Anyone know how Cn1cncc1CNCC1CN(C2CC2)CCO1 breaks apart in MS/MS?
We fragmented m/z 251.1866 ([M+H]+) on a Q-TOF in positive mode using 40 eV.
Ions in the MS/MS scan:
**minor (up to 5%)** 85.053
**moderate (5 to 30%)** 126.093
**major (over 30%)** 83.061	95.061
